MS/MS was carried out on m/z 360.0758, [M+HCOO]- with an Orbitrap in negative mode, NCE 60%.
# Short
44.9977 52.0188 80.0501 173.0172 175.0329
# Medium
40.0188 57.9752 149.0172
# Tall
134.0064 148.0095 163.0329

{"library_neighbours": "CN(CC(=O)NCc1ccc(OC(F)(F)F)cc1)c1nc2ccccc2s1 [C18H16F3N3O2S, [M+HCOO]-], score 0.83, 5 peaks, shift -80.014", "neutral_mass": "315.0790", "candidate_formulas": "C14H10FN5O3 (+2.6 ppm), C10H15F2NO8 (+3.3 ppm), C14H13N5O2S (-4.4 ppm); 25 CHNOPSFCl formulas within 5 ppm", "formula": "C14H13N5O2S", "precursor_ion": "C15H14N5O4S-", "fragments": "163.0329 C8H7N2S-; 149.0172 C7H5N2S-; 148.0095 C7H4N2S-; 134.0064 C7H4NS-; 44.9977 CHO2-; 40.0188 C2H2N-", "smiles": "O=C(O)c1cn(C2CCN(c3nc4ccccc4s3)C2)nn1"}
